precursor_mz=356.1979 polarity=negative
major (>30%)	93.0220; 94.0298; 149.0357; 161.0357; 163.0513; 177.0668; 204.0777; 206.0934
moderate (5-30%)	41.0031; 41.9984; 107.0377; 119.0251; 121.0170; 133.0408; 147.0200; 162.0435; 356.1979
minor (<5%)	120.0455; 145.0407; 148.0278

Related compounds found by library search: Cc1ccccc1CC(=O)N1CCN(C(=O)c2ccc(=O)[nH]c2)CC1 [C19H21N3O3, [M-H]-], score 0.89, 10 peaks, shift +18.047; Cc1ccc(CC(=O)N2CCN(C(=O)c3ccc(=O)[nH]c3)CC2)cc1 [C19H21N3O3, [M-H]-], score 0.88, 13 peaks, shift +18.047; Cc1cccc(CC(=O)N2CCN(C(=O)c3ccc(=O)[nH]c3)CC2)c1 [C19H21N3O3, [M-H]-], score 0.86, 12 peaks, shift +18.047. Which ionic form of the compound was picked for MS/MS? [M-H]-. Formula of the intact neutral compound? C20H27N3O3. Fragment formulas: 206.0934 C10H12N3O2-; 204.0777 C10H10N3O2-; 177.0668 C9H9N2O2-. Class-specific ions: 41.9984 = cyanate. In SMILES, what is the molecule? O=C(c1ccc(=O)[nH]c1)N1CCN(C(=O)C2CC2C2CCCCC2)CC1. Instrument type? Orbitrap ID-X, MSn scans merged into one pseudo-MS2. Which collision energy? merged NCE 20/40/60.
